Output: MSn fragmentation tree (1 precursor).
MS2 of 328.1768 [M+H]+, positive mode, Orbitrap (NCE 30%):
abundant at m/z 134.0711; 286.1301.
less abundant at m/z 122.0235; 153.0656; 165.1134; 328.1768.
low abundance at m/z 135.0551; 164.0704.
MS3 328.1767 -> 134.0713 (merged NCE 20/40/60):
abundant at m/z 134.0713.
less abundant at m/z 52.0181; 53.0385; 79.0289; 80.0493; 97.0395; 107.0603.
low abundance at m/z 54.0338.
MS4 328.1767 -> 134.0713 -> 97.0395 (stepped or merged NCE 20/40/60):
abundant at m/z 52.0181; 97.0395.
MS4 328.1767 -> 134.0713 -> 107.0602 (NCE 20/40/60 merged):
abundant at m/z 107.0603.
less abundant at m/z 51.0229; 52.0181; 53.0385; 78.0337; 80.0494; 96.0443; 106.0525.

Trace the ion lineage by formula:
C17H22N5O2+ -(C10H14N2O2)-> C7H8N3+ -(CHN)-> C6H7N2+
Question: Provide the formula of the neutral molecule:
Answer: C17H21N5O2
Question: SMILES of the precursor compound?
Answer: CC(C)Oc1ccc(C(=O)N(C)C2CN(c3cnccn3)C2)cn1
